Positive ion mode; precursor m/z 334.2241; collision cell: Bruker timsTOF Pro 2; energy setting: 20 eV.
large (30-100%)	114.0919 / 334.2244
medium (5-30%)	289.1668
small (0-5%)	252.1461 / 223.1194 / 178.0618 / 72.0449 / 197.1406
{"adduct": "[M+H]+", "neutral_mass": "333.2165", "formula": "C17H27N5O2", "fragments": "289.1668 C15H21N4O2+; 252.1461 C11H18N5O2+; 114.0919 C6H12NO+", "groups": "amide; urea; piperidine; pyrrolidine; pyrazole", "smiles": "CN(C)C(=O)CCCn1ccc(NC(=O)N2CC3C(C2)C3(C)C)n1", "name": "N-{1-[3-(dimethylcarbamoyl)propyl]-1H-pyrazol-3-yl}-6,6-dimethyl-3-azabicyclo[3.1.0]hexane-3-carboxamide"}
